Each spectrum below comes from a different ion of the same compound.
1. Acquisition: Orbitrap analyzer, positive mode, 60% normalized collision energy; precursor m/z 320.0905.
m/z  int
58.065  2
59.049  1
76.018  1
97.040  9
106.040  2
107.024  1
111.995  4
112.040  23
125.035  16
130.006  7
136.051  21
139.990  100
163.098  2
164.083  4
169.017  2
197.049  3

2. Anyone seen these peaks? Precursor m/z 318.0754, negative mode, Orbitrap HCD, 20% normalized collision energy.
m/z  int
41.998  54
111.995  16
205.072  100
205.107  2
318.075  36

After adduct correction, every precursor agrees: 319.0832 from 320.0905 as [M+H]+, 319.0827 from 318.0754 as [M-H]-.
{"formula": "C14H14ClN5O2", "fragments": "from the [M+H]+ precursor, 139.990 C6H3ClNO+, 136.051 C6H6N3O+, 125.035 C5H5N2O2+, 112.040 C5H6NO2+, 97.040 C4H5N2O+", "name": "N-[3-[(2-chloropyridine-3-carbonyl)amino]propyl]pyrazine-2-carboxamide", "smiles": "O=C(NCCCNC(=O)c1cccnc1Cl)c1cnccn1"}
